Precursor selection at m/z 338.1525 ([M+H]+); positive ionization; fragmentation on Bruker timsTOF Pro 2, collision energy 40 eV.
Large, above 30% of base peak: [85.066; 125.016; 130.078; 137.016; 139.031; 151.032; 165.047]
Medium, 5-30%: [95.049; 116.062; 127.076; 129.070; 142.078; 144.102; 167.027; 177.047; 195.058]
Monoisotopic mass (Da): 337.1445. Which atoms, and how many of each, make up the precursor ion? C18H25ClNO3+. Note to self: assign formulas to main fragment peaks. 165.047 C10H10Cl+, 151.032 C9H8Cl+, 139.031 C8H8Cl+, 137.016 C8H6Cl+, 125.016 C7H6Cl+. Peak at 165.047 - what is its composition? C10H10Cl+. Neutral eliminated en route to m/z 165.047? C8H15NO3. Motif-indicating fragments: 125.016 = chlorobenzyl. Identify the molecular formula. C18H24ClNO3. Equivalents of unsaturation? 7. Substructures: ester, methoxy, secondary amine, benzene ring, aryl chloride. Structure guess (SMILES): COC(=O)CC1(CNC2(c3ccc(Cl)cc3)CCOCC2)CC1.
